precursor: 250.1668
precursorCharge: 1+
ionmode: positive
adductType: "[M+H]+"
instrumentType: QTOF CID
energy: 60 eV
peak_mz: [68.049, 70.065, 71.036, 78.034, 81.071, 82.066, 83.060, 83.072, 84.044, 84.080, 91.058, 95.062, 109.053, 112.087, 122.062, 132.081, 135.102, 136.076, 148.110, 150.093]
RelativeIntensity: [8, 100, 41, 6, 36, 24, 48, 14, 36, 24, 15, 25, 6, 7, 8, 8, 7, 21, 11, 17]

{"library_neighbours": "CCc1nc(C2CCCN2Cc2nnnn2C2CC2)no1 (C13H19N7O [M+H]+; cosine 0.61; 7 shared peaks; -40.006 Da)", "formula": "C12H19N5O", "precursor_ion": "C12H20N5O+", "fragments": "84.080 C5H10N+, 84.044 C4H6NO+, 81.071 C6H9+, 71.036 CH3N4+, 70.065 C4H8N+", "diagnostic_ions": "70.065 = pyrrolinium (proline/pyrrolidine immonium)", "smiles": "CC1(C)CC(C(=O)N2CCCC2c2nnn[nH]2)C1"}
